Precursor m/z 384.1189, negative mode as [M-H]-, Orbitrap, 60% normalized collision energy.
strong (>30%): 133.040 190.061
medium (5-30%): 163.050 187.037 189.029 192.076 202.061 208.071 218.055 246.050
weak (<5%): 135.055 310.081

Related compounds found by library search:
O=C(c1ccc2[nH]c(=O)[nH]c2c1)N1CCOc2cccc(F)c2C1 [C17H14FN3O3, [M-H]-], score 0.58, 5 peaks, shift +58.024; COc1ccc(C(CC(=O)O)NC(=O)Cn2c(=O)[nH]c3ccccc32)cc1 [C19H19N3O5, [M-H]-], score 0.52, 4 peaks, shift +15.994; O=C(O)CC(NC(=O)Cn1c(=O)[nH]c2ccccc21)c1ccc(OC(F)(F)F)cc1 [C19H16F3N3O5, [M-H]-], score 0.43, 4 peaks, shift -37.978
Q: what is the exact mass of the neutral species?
385.1274
Formula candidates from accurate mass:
C11H22F2N7O2PS (+0.1 ppm), C11H20F5N3O6 (-2.7 ppm), C19H19N3O6 (-3.1 ppm), C9H23ClF3N7O2S (-3.3 ppm), C11H21ClFN7O5 (-3.9 ppm); 63 CHNOPSFCl formulas within 5 ppm
Write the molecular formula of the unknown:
C19H19N3O6
Resolved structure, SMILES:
COc1cccc(C2C3=C(COC3=O)Nc3c2c(=O)n(C)c(=O)n3C)c1OC
